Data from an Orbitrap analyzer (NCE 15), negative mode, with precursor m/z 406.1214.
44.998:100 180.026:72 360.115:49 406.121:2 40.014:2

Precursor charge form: [M+HCOO]-. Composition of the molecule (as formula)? C18H17F2N3O3. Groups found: amide; benzene ring; aryl fluoride. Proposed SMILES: Cc1noc(C)c1CCC(=O)NCc1cc(-c2ccc(F)cc2F)on1.
